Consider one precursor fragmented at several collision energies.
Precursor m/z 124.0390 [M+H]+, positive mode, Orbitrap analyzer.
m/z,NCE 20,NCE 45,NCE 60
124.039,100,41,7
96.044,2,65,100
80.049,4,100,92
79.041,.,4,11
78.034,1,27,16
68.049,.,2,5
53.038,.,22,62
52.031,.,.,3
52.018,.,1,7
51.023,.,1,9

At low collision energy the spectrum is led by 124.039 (C6H6NO2+); at high energy, 96.044 (C5H6NO+) takes over.
Annotate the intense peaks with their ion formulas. 96.044 C5H6NO+, 80.049 C5H6N+, 79.041 C5H5N+, 78.034 C5H4N+. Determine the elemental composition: C6H5NO2. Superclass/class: Pyridinecarboxylic acids and derivatives. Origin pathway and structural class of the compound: Alkaloids > Nicotinic acid alkaloids. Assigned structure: O=C(O)c1cccnc1. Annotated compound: nicotinic acid. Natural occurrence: Homo sapiens, Angelica sinensis and 12 more.
